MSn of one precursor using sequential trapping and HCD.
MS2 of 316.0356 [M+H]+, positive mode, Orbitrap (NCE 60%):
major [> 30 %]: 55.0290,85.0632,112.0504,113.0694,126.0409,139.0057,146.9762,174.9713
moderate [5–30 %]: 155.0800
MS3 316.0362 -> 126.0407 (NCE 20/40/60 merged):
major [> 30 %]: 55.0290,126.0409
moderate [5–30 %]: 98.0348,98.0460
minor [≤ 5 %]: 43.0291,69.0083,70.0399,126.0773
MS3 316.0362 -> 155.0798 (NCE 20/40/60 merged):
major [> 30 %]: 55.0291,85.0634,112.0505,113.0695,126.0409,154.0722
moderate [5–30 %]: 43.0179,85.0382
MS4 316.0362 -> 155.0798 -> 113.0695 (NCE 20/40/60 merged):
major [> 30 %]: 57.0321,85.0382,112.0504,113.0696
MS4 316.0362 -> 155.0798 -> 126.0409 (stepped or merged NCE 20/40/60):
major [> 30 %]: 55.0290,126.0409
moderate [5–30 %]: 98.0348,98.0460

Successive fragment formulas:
C11H12Cl2N5O2+ -(C8H8Cl2O)-> C3H4N5O+
C11H12Cl2N5O2+ -(C6H3Cl2O)-> C5H9N5O+ -(C2H2O)-> C3H7N5+
C11H12Cl2N5O2+ -(C6H3Cl2O)-> C5H9N5O+ -(C2H5)-> C3H4N5O+
FORMULA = C11H11Cl2N5O2
SMILES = c1(OCC(=O)Nc2nnn(CC)n2)ccc(Cl)cc1Cl
